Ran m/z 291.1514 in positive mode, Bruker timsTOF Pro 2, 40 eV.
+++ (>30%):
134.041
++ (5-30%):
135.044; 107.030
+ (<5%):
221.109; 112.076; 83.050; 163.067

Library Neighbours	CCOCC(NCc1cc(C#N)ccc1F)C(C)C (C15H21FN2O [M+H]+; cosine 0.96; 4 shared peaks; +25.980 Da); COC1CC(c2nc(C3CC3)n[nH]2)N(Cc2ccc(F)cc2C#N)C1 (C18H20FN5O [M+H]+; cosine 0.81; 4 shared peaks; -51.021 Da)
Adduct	[M+H]+
Candidate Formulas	C16H19FN2O2 (+3.7 ppm), C16H22N2OS (-4.0 ppm), C11H19F5N2O (+8.2 ppm), C14H27O2PS (-9.7 ppm); 22 CHNOPSFCl formulas within 10 ppm
Formula	C16H19FN2O2
Smiles	CC1CN(Cc2ccc(C#N)cc2F)CC2(CCOC2)O1
